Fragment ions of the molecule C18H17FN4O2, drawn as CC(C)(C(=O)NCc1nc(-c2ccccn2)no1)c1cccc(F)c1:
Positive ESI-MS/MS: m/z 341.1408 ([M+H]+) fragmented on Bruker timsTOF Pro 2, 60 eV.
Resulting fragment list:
high (> 30 %): m/z 109.0451
mid (5–30 %): m/z 83.0297, 137.0766
low (≤ 5 %): m/z 78.0343, 105.0451, 120.0560, 148.0509
CCS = 174.7
